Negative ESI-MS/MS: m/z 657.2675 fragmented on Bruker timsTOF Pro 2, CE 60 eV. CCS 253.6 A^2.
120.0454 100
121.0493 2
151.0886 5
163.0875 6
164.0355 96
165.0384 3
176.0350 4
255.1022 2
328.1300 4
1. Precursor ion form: [2M-H]-
2. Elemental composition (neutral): C17H19N3O4
3. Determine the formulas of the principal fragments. 164.0355 C8H6NO3-; 163.0875 C9H11N2O-; 120.0454 C7H6NO-
4. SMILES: CCc1n[nH]c(=O)c(CNC(=O)c2cccc(C(=O)O)c2)c1CC
